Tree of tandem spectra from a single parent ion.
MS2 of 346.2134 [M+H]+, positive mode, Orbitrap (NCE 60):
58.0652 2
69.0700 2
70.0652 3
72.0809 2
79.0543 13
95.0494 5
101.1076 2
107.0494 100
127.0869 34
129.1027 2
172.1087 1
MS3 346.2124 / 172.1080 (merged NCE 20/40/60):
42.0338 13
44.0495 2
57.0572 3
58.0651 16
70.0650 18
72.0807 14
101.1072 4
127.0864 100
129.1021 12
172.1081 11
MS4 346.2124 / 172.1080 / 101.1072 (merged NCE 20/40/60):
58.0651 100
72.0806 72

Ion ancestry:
C19H28N3O3+, minus C12H14O gives C7H14N3O2+, minus C2HNO2 gives C5H13N2+
1. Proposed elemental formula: C19H27N3O3
2. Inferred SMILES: CC1CN(C(=O)NCc2ccccc2OC2CCCC2)CC(=O)N1C
